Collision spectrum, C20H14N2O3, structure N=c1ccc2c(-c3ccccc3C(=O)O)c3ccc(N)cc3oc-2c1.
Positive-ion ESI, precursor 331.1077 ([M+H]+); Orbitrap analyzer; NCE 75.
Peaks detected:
strong (>30%): 270.0917 [C19H12NO+] 285.1026 [C19H13N2O+] 287.1183 [C19H15N2O+]
medium (5-30%): 65.0385 215.0857 217.0887 227.0808 230.0970 241.0888 [C18H11N+] 246.0916 260.1073 268.0758 [C19H10NO+] 313.0970 [C20H13N2O2+] 314.0816 [C20H12NO3+] 331.1078 [C20H15N2O3+]
weak (<5%): 92.0495 232.1121 240.0809 [C18H10N+] 271.0882 286.0864 [C19H12NO2+]
